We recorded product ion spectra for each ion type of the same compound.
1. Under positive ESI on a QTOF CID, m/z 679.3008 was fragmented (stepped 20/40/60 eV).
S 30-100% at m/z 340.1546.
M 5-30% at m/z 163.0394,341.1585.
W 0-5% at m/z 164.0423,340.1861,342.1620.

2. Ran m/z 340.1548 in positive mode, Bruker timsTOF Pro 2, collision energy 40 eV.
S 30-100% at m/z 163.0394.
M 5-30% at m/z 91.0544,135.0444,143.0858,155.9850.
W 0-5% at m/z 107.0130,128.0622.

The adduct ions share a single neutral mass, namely 339.1468 from 679.3008 as [2M+H]+, 339.1475 from 340.1548 as [M+H]+.
What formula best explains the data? C20H21NO4. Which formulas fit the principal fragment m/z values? from the [M+H]+ precursor, 163.0394 C9H7O3+; 143.0858 C11H11+; 135.0444 C8H7O2+; 107.0130 C6H3O2+; 91.0544 C7H7+. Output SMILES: c1c(C(=O)N2CC(O)C(Cc3ccccc3)C2)ccc2c1OCCO2.
